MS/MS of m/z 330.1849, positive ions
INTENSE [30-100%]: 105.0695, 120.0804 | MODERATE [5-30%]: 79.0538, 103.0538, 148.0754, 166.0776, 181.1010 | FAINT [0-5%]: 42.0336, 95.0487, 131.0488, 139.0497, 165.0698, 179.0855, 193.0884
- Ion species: [M+H]+
- Which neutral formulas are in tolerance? C13H21F2N7O (+0.2 ppm), C15H27N3O3S (+0.9 ppm), C23H23NO (-1.0 ppm), C16H20FN7 (+3.7 ppm), C9H28N7O2PS (+4.1 ppm); 17 CHNOPSFCl formulas within 5 ppm
- What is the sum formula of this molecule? C23H23NO
- Structure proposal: CC(NC(=O)C(C)(c1ccccc1)c1ccccc1)c1ccccc1
- MS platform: Orbitrap ID-X
- Energy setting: 60% (normalized)
